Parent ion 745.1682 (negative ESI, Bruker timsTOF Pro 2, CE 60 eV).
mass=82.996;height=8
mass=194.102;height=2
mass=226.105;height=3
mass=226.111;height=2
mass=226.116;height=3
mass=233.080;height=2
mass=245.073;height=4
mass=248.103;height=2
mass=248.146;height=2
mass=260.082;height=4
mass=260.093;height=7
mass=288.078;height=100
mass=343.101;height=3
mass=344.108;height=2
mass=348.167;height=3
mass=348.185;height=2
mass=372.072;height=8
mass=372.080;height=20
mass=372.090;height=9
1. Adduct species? [2M-H]-
2. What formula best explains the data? C21H15N3O2S
3. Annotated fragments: 288.078 C17H10N3O2-, 82.996 C4H3S-
4. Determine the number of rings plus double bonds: 16
5. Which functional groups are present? amide; benzene ring; pyridine; thiophene
6. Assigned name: N-{3-[(quinolin-3-yl)carbamoyl]phenyl}thiophene-2-carboxamide
7. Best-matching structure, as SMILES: O=C(Nc1cnc2ccccc2c1)c1cccc(NC(=O)c2cccs2)c1
